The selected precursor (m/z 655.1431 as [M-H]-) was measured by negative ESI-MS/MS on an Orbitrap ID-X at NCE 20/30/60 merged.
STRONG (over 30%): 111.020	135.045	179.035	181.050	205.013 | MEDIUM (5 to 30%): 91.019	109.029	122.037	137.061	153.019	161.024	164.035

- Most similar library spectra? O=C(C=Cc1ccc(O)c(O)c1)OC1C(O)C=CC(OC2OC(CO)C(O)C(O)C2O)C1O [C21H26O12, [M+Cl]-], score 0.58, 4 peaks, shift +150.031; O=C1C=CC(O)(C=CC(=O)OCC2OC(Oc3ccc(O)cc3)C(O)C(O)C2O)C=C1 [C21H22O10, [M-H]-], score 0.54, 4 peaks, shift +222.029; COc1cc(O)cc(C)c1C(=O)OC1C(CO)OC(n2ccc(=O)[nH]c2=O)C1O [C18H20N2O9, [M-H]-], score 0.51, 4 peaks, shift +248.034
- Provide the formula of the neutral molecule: C30H28N2O15
- Assign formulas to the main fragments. 179.035 C9H7O4-; 135.045 C8H7O2-; 111.020 C4H3N2O2-
- Can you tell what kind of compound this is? Pyrimidine nucleosides
- Top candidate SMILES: C=C(Oc1cc(C(=O)OCC2OC(n3ccc(=O)[nH]c3=O)C(OC(C)=O)C2OC(=O)c2c(C)cc(O)cc2OC)ccc1O)C(=O)O
